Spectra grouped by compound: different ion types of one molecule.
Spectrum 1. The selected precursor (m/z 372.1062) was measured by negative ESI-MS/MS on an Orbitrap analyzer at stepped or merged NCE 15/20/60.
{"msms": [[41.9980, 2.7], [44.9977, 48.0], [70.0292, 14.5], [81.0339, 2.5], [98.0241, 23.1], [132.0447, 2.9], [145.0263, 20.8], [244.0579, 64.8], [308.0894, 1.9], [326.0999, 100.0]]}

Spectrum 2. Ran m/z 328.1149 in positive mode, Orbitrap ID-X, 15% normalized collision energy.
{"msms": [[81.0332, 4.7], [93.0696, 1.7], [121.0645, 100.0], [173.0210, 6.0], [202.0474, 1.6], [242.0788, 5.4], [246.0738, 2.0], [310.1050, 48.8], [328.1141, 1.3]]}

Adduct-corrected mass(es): 327.1080 from 372.1062 as [M+HCOO]-, 327.1076 from 328.1149 as [M+H]+.
1. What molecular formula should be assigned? C16H16F3NO3
2. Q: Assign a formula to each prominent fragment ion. from the [M+H]+ precursor, 310.1050 C16H15F3NO2+; 242.0788 C12H11F3NO+; 173.0210 C8H4F3O+; 121.0645 C8H9O+; 81.0332 C5H5O+
3. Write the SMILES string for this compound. CC(O)(CNC(=O)c1ccccc1C(F)(F)F)Cc1ccco1
